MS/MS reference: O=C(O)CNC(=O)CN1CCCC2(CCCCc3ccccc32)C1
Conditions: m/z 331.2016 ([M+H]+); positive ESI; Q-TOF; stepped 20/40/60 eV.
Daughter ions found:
- INTENSE (above 30% of base peak): 331.203 [C19H27N2O3+]
- MODERATE (5-30%): 91.055 [C7H7+],105.070 [C8H9+],115.055 [C9H7+],117.070 [C9H9+],128.062 [C10H8+],129.070 [C10H9+],131.086 [C10H11+],143.086 [C11H11+],145.102 [C11H13+],157.102 [C12H13+],228.175 [C16H22N+]
- FAINT (below 5%): 141.070 [C11H9+],142.078 [C11H10+]
CCS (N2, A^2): 182.7
